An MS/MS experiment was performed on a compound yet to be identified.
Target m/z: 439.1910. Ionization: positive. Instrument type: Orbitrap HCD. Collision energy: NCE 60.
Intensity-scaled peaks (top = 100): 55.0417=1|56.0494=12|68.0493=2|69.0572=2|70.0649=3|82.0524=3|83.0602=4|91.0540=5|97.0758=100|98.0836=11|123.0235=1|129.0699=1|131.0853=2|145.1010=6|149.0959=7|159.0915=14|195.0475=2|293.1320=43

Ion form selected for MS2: [M+H]+
Best-fit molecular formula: C22H26N6O2S
What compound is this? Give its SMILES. O=S(=O)(c1ccc2c(c1)CCCC2)N1CCN(Cc2nnnn2-c2ccccc2)CC1
